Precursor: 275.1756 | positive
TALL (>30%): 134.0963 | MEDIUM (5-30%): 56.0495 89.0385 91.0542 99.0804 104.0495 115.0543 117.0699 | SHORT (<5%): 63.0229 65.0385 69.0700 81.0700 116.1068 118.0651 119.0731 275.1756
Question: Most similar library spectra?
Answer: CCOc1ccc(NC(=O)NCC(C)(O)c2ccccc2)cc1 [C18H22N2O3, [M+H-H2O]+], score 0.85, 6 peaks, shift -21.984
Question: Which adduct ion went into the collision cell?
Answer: [M+H]+
Question: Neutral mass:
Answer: 274.1681
Question: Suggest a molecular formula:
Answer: C16H22N2O2
Question: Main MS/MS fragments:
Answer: 134.0963 C9H12N+; 117.0699 C9H9+; 115.0543 C9H7+; 91.0542 C7H7+; 56.0495 C3H6N+
Question: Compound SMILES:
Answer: O=C(NCC1CCOCC1)NC1(c2ccccc2)CC1
Question: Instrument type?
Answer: Orbitrap ID-X, MSn scans merged into one pseudo-MS2
Question: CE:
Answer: merged NCE 15/20/40/60
